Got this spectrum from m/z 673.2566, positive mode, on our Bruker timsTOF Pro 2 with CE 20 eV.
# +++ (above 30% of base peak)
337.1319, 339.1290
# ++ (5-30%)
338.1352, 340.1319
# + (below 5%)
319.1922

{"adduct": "[2M+H]+", "neutral_mass": "336.1241", "formula": "C17H21ClN2O3", "precursor_ion": "C34H43Cl2N4O6+"}
